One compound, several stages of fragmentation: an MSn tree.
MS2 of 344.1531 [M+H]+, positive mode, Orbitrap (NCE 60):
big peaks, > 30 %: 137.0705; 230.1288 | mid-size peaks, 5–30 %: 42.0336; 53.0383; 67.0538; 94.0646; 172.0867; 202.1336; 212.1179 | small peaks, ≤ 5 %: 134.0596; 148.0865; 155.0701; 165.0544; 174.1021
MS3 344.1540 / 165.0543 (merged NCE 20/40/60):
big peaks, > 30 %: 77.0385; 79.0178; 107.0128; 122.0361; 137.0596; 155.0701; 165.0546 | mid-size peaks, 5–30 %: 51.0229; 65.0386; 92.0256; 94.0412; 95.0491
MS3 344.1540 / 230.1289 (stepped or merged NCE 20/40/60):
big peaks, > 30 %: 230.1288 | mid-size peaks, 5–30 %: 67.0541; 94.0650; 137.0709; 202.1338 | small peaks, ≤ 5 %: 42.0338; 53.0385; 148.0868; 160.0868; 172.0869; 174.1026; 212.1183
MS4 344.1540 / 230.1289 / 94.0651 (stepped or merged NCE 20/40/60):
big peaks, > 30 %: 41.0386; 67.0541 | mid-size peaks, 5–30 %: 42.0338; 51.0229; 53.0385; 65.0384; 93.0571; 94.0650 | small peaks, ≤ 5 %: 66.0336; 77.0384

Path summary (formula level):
C17H22N5OS+, minus C4H6N2S gives C13H16N3O+, minus C7H8N2O gives C6H8N+
Q: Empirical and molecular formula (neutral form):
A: C17H21N5OS
Q: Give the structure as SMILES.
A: Cc1csc(NC(=O)C2CCCN(c3cc4c(nn3)CCC4)C2)n1
